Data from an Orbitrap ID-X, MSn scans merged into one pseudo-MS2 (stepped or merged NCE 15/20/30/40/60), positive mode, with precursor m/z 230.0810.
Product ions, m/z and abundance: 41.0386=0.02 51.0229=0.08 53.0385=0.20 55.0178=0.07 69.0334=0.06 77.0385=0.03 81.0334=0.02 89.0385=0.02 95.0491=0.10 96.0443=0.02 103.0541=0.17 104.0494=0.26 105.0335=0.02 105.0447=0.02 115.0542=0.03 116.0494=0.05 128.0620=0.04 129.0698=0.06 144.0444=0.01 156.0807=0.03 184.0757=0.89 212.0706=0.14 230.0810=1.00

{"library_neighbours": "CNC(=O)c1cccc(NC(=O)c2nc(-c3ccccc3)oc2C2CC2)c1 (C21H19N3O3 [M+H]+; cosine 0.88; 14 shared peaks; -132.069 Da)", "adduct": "[M+H]+", "candidate_formulas": "C11H13F2NS (+0.2 ppm), C13H11NO3 (-0.7 ppm), C8H14F3NOS (-4.8 ppm), C8H11F4NO2 (+4.9 ppm), C7H17Cl2N3O (-5.0 ppm); 10 CHNOPSFCl formulas within 5 ppm", "formula": "C13H11NO3", "fragments": "212.0706 C13H10NO2+, 184.0757 C12H10NO+, 156.0807 C11H10N+, 116.0494 C8H6N+, 77.0385 C6H5+", "name": "5-CYCLOPROPYL-2-PHENYL-1,3-OXAZOLE-4-CARBOXYLIC ACID", "smiles": "O=C(O)c1nc(-c2ccccc2)oc1C1CC1"}
